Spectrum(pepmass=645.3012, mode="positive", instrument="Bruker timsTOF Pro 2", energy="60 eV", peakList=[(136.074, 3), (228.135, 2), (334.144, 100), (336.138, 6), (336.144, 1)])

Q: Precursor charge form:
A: [2M+Na]+
Q: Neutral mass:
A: 311.1555
Q: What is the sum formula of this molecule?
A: C16H25NO3S
Q: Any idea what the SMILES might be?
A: C(c1ccccc1)C(C)(C)CNC(=O)CS(=O)(=O)CCC
